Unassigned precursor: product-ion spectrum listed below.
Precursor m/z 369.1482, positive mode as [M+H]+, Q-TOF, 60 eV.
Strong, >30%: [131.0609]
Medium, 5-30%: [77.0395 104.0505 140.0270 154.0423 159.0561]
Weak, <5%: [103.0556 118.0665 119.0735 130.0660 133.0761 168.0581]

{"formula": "C20H21ClN4O", "smiles": "O=C(Cc1n[nH]c2ccccc12)N1CCCN(c2ccccc2Cl)CC1"}
